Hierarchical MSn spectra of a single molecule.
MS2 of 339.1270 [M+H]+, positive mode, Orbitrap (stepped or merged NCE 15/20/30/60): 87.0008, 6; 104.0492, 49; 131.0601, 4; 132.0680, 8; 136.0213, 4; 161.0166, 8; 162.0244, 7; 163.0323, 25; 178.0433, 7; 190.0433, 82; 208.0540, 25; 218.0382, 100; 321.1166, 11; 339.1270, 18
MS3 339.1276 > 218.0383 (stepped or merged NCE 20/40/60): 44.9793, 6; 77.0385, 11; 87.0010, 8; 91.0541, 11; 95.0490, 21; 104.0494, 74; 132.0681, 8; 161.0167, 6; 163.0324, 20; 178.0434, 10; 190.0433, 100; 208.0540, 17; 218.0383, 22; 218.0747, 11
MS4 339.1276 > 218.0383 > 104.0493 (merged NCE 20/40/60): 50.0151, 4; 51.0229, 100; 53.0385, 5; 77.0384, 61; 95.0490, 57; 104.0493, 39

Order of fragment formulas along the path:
C18H19N4OS+ -(C8H11N)-> C10H8N3OS+ -(C3H2N2OS)-> C7H6N+
formula	C18H18N4OS
smiles	Cc1ccc(NC(=O)CSc2ncn(-c3ccccc3)n2)c(C)c1
